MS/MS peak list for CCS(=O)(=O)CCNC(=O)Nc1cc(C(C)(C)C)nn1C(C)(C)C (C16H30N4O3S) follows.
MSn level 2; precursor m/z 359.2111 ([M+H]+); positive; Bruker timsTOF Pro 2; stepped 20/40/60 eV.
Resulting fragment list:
tall: [138.0588 [C4H12NO2S+], 140.1188 [C7H14N3+], 166.0982 [C8H12N3O+], 303.1491 [C12H23N4O3S+]]
medium: [84.0556, 110.0345, 121.0323 [C4H9O2S+], 305.1463]
Ion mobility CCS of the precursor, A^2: 190.8
